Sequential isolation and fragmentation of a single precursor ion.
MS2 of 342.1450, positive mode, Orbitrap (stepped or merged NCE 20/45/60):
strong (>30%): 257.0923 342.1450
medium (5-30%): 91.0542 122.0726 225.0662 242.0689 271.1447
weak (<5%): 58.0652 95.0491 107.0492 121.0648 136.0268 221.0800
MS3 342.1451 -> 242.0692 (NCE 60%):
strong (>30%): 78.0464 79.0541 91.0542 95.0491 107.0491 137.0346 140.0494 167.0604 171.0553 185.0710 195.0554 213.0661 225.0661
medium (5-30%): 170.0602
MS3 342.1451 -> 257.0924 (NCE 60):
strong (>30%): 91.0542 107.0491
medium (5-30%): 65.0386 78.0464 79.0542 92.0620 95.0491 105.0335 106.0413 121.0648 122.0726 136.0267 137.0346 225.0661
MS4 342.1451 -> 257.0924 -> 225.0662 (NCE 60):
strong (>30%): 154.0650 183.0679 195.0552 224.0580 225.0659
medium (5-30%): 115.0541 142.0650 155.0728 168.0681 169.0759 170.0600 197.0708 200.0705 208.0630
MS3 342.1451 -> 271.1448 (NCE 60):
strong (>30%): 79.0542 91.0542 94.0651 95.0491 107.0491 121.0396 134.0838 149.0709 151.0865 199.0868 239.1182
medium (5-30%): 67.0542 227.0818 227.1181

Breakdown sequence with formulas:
C18H20N3O4+ -(C5H10NO)-> C13H10N2O3+
C18H20N3O4+ -(C4H7NO)-> C14H13N2O3+ -(CH4O)-> C13H9N2O2+
C18H20N3O4+ -(C2HNO2)-> C16H19N2O2+
ADDUCT	[M+H]+
FORMULA	C18H19N3O4
NAME	AUT1
SMILES	CCC1NC(=O)N(c2ccc(Oc3ccc(C)c(OC)c3)nc2)C1=O
